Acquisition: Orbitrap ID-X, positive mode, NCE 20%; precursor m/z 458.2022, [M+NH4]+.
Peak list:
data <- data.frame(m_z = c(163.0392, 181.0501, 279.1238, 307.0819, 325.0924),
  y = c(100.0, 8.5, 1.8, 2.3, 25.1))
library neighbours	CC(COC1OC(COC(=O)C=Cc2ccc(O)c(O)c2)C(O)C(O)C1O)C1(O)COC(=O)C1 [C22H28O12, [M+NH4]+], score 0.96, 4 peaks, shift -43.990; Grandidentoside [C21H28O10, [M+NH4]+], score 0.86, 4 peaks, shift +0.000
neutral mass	440.1682
formula	C21H28O10
precursor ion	C21H32NO10+
fragments	325.0924 C15H17O8+; 181.0501 C9H9O4+; 163.0392 C9H7O3+
